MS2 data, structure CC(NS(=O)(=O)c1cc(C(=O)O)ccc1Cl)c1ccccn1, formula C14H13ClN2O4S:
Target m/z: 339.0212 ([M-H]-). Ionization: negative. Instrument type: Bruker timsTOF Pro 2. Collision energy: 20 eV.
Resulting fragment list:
peaks:
  185.039: 8  # C7H9N2O2S-
  189.973: 35  # C6H5ClNO2S-
  259.055: 11  # C13H11N2O2S-
  295.032: 100  # C13H12ClN2O2S-
  339.022: 27  # C14H12ClN2O4S-
Collision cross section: 168.2
